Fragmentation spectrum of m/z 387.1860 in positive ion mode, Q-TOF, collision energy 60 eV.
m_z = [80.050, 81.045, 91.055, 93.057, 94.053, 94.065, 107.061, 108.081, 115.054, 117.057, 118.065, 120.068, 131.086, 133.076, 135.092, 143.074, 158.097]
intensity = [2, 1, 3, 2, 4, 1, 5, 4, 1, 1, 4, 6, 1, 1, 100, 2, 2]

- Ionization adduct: [M+H]+
- Which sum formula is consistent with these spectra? C20H26N4O2S
- Anyone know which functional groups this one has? nitrile; sulfonamide; benzene ring; imidazole
- Give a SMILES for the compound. CC(C)(C#N)c1ccccc1CN(Cc1cn2c(n1)CCCC2)S(C)(=O)=O
